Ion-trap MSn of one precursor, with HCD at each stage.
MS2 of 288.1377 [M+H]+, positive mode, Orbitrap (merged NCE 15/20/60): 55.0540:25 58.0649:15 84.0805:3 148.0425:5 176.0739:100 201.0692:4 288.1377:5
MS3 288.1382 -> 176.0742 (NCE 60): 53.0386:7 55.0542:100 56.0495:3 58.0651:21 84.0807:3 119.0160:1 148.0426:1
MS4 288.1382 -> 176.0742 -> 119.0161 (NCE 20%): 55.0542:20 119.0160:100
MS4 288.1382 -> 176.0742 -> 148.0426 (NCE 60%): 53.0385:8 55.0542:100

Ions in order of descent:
C12H22N3O3S+ -(C5H8N2O)-> C7H14NO2S+ -(C3H7N)-> C4H7O2S+
C12H22N3O3S+ -(C5H8N2O)-> C7H14NO2S+ -(C2H4)-> C5H10NO2S+
Q: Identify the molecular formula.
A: C12H21N3O3S
Q: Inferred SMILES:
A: CCCc1nc(CN(CC)C2CCS(=O)(=O)C2)no1
